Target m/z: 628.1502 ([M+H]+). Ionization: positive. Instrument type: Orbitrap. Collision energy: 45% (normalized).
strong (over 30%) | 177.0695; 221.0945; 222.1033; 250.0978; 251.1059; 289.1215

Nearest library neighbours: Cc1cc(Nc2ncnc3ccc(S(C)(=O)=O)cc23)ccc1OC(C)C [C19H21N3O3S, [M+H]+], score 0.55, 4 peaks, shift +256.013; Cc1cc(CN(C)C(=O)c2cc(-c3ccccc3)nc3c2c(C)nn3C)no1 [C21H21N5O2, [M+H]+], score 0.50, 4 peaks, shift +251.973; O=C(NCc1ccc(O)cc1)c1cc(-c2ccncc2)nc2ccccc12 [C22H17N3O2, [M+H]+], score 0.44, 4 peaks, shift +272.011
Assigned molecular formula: C29H27F2N5O5S2
What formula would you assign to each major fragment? 177.0695 C6H13N2O2S+
Functional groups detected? methoxy, tertiary amine, sulfonamide, benzene ring, pyridine, piperazine, aryl fluoride
Which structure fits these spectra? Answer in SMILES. COc1ncc(-c2ccc3nccc(C#CCN4CCN(S(C)(=O)=O)CC4)c3c2)cc1NS(=O)(=O)c1ccc(F)cc1F
